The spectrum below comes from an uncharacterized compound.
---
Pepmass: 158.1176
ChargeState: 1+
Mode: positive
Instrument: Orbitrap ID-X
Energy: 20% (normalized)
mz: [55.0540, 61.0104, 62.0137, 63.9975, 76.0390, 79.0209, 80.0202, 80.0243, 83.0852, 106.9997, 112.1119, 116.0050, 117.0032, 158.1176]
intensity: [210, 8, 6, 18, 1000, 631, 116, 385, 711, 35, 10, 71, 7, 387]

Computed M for [M+H]+: 158.1176 - 1.0073 = 157.1103
Unambiguously C8H15NO2: the only formula within 5 ppm (+0.3 ppm, RDBE 2).
Explaining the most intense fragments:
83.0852 C6H11+, loss of glycine (C2H5NO2)
76.0390 C2H6NO2+, loss of C6H10
55.0540 C4H7+, loss of C4H9NO2
Cleavage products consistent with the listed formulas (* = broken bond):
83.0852 *C1CCCCC1
76.0390 *NCC(=O)O
Compound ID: N-cyclohexylglycine; molecular formula C8H15NO2; SMILES O=C(O)CNC1CCCCC1
